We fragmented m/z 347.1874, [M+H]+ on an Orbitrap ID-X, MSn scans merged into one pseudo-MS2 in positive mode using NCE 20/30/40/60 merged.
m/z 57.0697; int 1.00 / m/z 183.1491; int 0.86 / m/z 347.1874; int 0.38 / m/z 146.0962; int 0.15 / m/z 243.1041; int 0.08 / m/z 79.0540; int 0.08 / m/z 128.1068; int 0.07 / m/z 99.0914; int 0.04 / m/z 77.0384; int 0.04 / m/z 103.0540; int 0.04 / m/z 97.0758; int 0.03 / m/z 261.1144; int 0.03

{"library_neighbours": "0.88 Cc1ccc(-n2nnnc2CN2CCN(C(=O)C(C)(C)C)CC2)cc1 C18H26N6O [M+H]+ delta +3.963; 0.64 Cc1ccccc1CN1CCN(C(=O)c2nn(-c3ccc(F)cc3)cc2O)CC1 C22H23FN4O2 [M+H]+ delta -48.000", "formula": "C18H23FN4O2", "fragments": "243.1041 C13H12FN4+, 183.1491 C10H19N2O+, 57.0697 C4H9+", "rdbe": "9", "smiles": "CC(C)(C)C(=O)N1CCN(Cc2noc(-c3ccc(F)cc3)n2)CC1"}
